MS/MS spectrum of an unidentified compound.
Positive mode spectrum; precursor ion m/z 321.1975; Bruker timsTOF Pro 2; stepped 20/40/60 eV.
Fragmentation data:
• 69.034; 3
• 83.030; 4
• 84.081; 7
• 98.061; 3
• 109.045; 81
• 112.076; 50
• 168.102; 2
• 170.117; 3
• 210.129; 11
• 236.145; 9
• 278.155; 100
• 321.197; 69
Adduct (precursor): [M+H]+
Predicted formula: C18H25FN2O2
Translate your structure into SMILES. CC1NCCC1C(=O)N1CCC(OCc2ccc(F)cc2)CC1
